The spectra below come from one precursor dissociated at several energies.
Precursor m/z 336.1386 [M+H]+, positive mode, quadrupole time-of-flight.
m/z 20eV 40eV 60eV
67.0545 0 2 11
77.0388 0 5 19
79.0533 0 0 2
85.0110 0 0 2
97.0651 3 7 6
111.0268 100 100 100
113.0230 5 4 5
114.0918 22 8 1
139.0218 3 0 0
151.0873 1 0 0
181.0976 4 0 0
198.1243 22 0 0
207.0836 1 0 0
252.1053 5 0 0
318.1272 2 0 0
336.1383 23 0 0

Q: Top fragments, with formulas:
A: 198.1243 C9H16N3O2+, 114.0918 C6H12NO+, 111.0268 C6H7S+, 77.0388 C6H5+, 67.0545 C5H7+
Q: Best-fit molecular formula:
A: C16H21N3O3S
Q: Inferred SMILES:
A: Cc1noc(C(NC(=O)C(C)c2ccsc2)C2CCOCC2)n1
